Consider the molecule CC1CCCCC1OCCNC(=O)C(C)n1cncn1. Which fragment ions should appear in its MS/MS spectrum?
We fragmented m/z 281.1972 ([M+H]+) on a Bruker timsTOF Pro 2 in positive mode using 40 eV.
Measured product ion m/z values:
Large (above 30% of base peak): 96.056; 167.093; 88.076; 142.062; 98.060; 116.071; 97.102. Medium (5-30%): 70.041.
CCS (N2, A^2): 172.6
